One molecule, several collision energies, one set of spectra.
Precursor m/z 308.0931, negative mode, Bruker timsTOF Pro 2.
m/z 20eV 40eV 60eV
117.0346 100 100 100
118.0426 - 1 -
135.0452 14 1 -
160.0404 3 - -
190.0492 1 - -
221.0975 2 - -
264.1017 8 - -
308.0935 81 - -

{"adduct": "[M-H]-", "fragments": "135.0452 C8H7O2-, 117.0346 C8H5O-", "formula": "C18H15NO4", "smiles": "O=C(O)c1ccc(CCNC(=O)c2coc3ccccc23)cc1"}
